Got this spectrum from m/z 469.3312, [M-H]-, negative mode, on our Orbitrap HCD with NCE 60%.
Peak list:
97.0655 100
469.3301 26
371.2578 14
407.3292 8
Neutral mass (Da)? 470.3396
Anyone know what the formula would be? C30H46O4
Molecular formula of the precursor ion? C30H45O4-
Label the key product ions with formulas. 407.3292 C29H43O-, 371.2578 C24H35O3-, 97.0655 C6H9O-
Equivalents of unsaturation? 8
What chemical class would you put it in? Prenol lipids / Triterpenoids
What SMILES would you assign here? CC(=CCCC(CO)C1CCC2(C)C3=C(CCC12C)C1(C)CCC(=O)C(C)(C)C1CC3)C(=O)O
